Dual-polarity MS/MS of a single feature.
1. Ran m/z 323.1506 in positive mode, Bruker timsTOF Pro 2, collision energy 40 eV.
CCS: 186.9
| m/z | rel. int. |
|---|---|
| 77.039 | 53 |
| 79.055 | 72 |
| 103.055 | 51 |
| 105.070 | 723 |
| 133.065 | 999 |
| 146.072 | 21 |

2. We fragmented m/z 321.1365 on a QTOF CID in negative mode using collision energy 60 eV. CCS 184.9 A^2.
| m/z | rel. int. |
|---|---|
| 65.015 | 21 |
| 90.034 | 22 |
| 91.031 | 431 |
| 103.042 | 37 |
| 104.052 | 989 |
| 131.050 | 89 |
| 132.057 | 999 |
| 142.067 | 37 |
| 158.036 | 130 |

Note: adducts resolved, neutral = 322.1433 from 323.1506 as [M+H]+; 322.1438 from 321.1365 as [M-H]-.
Formula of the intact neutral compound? C18H18N4O2. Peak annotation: from the [M+H]+ precursor, 133.065 C9H9O+, 105.070 C8H9+, 103.055 C8H7+, 77.039 C6H5+. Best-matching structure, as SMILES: Cc1cccc(C)c1C(=O)NCC(=O)Nc1ccc2c[nH]nc2c1.
